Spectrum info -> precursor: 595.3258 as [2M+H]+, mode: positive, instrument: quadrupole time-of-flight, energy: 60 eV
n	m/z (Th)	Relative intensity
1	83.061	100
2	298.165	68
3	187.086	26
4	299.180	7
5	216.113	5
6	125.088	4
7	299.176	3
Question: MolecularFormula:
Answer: C16H19N5O
Question: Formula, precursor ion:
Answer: C32H39N10O2+
Question: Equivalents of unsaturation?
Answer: 10
Question: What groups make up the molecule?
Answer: methoxy; secondary amine; benzene ring; imidazole; pyrazole
Question: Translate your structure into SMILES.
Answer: COc1ccc(-c2n[nH]cc2CNCc2cncn2C)cc1
